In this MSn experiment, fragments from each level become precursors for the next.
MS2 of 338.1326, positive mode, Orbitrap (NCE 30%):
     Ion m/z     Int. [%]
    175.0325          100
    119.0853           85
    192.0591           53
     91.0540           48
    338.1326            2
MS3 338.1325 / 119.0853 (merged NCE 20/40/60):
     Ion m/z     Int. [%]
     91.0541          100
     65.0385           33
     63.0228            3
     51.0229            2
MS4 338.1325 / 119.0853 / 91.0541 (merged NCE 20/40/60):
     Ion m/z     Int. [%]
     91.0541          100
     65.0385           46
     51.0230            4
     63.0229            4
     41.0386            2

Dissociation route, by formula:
C19H20N3OS+, minus C10H9N3OS gives C9H11+, minus C2H4 gives C7H7+
1. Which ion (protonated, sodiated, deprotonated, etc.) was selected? [M+H]+
2. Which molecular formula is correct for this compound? C19H19N3OS
3. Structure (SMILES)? CCC(C(=O)NCc1nccnc1-c1cccs1)c1ccccc1
